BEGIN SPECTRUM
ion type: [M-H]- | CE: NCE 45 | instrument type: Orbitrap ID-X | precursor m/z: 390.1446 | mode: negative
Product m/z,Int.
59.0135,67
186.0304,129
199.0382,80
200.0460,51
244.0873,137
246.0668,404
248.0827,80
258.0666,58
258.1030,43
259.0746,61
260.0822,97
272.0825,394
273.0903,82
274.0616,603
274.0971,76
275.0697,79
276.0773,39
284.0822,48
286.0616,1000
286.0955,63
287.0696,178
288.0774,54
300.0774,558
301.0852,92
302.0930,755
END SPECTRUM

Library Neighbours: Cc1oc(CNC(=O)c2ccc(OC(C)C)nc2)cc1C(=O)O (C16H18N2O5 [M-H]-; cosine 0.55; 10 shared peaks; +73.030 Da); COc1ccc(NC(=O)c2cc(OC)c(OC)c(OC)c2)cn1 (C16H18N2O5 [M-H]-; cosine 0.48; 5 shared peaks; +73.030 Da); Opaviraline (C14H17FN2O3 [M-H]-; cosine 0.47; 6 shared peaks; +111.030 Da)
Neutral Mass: 391.1532
Candidate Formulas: C13H31FN3O3PS2 (-2.5 ppm), C14H31ClFN3O2S2 (-2.9 ppm), C22H21N3O4 (-3.4 ppm), C19H31Cl2NOS (+3.9 ppm); 58 CHNOPSFCl formulas within 5 ppm
Formula: C22H21N3O4
Class: Benzodiazines
Smiles: C#Cc1cccc(Nc2ncnc3cc4c(cc23)OCCOCCOCCO4)c1
Name: Icotinib
